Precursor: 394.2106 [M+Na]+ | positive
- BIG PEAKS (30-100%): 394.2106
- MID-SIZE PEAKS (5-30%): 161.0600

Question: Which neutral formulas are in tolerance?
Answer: C13H31ClFN7O2 (+0.5 ppm), C14H35ClN5O2P (-0.8 ppm), C21H29N3O3 (+1.3 ppm), C15H31F2N3O5 (-4.8 ppm); 22 CHNOPSFCl formulas within 5 ppm
Question: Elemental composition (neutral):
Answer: C21H29N3O3
Question: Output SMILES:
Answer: Cc1ccc(-c2nnc(CN3CCC(OCC4CCCCO4)CC3)o2)cc1
Question: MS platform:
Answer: Orbitrap ID-X
Question: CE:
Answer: NCE 20%
